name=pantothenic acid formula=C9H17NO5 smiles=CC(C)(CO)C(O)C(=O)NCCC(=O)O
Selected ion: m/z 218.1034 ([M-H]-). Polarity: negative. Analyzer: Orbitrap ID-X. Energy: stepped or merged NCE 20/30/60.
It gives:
# Mass  Height %  label
41.9982  10  CNO-
44.0138  12  CH2NO-
71.0134  11  C3H3O2-
71.0498  29  C4H7O-
88.0400  100  C3H6NO2-
99.0448  5  C5H7O2-
116.0713  3  C5H10NO2-
146.0820  53  C6H12NO3-
218.1029  33  C9H16NO5-
